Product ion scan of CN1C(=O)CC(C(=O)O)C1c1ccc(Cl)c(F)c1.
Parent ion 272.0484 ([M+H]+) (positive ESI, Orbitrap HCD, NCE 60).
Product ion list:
>30%	58.0285,134.0525,167.0059
5-30%	172.0325,133.0446,169.0215,160.0318,195.0008,42.0337
<5%	161.0395,143.0056,162.0475
